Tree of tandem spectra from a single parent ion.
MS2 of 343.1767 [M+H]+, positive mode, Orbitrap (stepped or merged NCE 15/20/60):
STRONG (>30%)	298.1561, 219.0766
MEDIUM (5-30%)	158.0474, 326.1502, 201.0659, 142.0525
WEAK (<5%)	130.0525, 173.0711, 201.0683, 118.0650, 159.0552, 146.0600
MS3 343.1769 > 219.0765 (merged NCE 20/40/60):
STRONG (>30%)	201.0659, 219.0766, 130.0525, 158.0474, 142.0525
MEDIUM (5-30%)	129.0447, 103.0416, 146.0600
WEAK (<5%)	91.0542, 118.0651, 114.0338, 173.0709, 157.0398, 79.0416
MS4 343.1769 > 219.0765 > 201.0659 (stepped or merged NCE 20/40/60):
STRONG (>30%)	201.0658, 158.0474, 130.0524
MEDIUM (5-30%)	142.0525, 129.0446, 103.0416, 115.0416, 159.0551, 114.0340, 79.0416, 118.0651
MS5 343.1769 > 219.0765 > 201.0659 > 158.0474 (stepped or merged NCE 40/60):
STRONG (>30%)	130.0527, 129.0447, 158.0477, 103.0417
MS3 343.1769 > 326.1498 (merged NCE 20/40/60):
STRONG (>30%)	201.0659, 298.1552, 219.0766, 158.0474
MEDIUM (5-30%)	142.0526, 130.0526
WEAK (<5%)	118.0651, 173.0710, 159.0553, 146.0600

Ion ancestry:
C18H23N4O3+ -(H3N)-> C18H20N3O3+
Best-fit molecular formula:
C18H22N4O3
Structure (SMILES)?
c1cn(-c2ccc(OC)cc2)nc1C(=O)NC1(C(N)=O)CCCCC1
